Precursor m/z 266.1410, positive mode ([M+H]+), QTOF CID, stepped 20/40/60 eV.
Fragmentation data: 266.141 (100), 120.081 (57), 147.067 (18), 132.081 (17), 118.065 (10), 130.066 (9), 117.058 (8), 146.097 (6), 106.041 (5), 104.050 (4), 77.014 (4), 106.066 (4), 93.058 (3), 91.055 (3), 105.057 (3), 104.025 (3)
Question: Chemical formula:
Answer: C15H15N5
Question: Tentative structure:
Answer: N#Cc1cncc(N2CCCC(c3ccncc3)C2)n1
Question: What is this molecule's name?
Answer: 6-[3-(pyridin-4-yl)piperidin-1-yl]pyrazine-2-carbonitrile
